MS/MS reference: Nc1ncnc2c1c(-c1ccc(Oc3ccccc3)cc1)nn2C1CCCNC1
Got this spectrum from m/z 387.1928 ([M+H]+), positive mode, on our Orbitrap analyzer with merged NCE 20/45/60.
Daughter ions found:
# Product m/z	rel_int [%]	annotation
304.1196	100	C17H14N5O+
387.1922	50	C22H23N6O+
84.0806	49	C5H10N+
56.0495	12	C3H6N+
287.0935	6	C17H11N4O+
183.0794	3
209.0463	3	C11H5N4O+
55.0542	3	C4H7+
277.1090	2	C16H13N4O+
184.0748	2
